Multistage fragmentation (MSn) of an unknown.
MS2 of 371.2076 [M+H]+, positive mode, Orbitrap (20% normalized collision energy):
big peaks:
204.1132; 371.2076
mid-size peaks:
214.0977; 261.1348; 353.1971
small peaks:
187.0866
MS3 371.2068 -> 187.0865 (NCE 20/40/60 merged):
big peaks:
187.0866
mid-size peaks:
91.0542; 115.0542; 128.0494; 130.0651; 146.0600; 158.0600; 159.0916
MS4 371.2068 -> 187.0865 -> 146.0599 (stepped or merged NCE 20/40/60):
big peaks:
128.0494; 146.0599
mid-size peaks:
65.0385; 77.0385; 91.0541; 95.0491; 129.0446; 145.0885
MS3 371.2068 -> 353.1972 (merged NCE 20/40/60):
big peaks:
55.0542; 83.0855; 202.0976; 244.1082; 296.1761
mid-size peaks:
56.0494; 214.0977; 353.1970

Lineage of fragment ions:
C20H27N4O3+ -(C9H16N2O2)-> C11H11N2O+ -(C2H3N)-> C9H8NO+
C20H27N4O3+ -(H2O)-> C20H25N4O2+
1. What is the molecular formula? C20H26N4O3
2. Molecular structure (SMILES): Cc1c(NC(=O)CNC(=O)C2CCCCC2)c(=O)n(-c2ccccc2)n1C
